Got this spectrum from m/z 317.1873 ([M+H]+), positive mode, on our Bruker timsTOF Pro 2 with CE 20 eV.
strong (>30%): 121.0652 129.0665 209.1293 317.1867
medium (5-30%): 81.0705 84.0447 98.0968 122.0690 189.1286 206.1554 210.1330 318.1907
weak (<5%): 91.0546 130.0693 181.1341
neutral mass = 316.1787
precursor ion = C18H25N2O3+
fragments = 209.1293 C11H17N2O2+, 206.1554 C13H20NO+, 189.1286 C13H17O+, 129.0665 C5H9N2O2+, 121.0652 C8H9O+, 98.0968 C6H12N+, 84.0447 C4H6NO+, 81.0705 C6H9+
formula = C18H24N2O3
rdbe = 8
groups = amide; lactam; methoxy; benzene ring
smiles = COc1ccccc1C1(CNC(=O)C2CCC(=O)N2)CCCC1
name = N-{[1-(2-methoxyphenyl)cyclopentyl]methyl}-5-oxopyrrolidine-2-carboxamide
